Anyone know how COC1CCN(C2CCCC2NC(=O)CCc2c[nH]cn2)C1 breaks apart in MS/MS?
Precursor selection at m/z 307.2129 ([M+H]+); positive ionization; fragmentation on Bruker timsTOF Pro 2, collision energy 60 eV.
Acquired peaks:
[67.0551,0.05](C5H7+) [68.0497,0.03](C4H6N+) [81.0451,1.00](C4H5N2+) [82.0529,0.22](C4H6N2+) [84.0813,0.13](C5H10N+) [95.0609,0.38](C5H7N2+) [122.0717,0.22](C6H8N3+) [123.0557,0.23](C6H7N2O+) [136.1118,0.04](C9H14N+)
CCS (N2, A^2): 173.3
